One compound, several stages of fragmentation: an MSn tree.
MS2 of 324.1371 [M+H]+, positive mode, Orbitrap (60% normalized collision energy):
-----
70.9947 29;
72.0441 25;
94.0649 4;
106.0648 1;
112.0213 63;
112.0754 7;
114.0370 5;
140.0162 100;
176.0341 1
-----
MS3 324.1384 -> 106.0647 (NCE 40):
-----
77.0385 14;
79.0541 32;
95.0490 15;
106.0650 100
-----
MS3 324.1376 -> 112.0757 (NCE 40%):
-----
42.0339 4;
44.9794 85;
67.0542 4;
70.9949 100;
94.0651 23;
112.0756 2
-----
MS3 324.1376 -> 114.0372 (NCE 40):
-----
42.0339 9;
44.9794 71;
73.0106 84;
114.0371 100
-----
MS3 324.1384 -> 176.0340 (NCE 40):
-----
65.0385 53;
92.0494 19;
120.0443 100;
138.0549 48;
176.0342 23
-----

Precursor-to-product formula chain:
C15H22N3O3S+ -(C8H14N2O3S)-> C7H8N+
C15H22N3O3S+ -(C9H12N2O2S)-> C6H10NO+
C15H22N3O3S+ -(C10H14N2O3)-> C5H8NS+
C15H22N3O3S+ -(C6H16N2S)-> C9H6NO3+
Candidate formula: C15H21N3O3S. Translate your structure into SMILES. Cc1nc(C)c(C(=O)N2C(C(=O)N(C)C)CC3OCCC32)s1.
